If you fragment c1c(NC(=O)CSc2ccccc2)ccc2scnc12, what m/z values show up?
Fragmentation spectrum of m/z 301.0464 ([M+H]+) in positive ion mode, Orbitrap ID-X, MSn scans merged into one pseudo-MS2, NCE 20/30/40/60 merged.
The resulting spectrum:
{"peaks": [[44.979,15.6],[65.038,8.8],[80.049,22.3],[118.052,8.1],[123.026,28.1],[124.021,8.4],[134.006,8.0],[150.024,11.5],[151.032,92.5],[163.032,20.4],[191.027,100.0],[301.046,95.6]]}
